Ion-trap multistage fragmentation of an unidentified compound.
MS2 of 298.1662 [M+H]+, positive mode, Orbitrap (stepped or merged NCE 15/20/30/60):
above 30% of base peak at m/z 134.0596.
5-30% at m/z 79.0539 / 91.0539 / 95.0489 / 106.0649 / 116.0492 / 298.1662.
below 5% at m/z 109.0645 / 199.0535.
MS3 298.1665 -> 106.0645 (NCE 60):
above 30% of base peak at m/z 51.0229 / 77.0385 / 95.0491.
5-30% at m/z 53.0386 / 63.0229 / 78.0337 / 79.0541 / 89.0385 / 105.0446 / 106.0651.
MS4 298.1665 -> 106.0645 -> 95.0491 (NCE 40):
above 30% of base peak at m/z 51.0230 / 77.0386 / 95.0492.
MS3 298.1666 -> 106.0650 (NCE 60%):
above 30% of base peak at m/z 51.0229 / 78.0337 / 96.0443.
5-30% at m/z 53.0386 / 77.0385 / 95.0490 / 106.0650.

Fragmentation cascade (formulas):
C16H20N5O+ -(C9H12N4O)-> C7H8N+
C16H20N5O+ -(C9H12N4O)-> C7H8N+
Give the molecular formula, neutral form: C16H19N5O
Report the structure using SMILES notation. CNc1ccccc1C(=O)N1CCN(c2cnccn2)CC1
